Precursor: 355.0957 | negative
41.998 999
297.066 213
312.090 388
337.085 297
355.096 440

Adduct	[M-H]-
Neutral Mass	356.1040
Formula	C18H17ClN4O2
Fragments	337.085 C18H14ClN4O-; 312.090 C17H15ClN3O-; 297.066 C16H12ClN3O-; 41.998 CNO-
Smiles	O(C)c1cc2c(NC(C)c3ccccn3)c(C(N)=O)cnc2cc1Cl
Instrument	Orbitrap ID-X
Collision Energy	NCE 30
